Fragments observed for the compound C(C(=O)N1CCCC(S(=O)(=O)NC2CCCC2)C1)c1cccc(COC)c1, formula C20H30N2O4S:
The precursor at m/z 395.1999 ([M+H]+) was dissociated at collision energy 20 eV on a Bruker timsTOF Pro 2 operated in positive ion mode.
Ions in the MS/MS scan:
84.0815 12
214.1238 13
216.1390 43
231.1173 6
280.1008 14
297.1266 4
299.2119 100
363.1739 22
395.2009 6
CCS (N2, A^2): 196.4
